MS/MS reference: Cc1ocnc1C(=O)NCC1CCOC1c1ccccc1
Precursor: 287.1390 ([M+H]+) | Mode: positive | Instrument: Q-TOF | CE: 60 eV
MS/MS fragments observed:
ABUNDANT: 110.024. LESS ABUNDANT: 68.013 / 91.055 / 115.055 / 128.062. LOW ABUNDANCE: 127.055.
CCS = 163.9
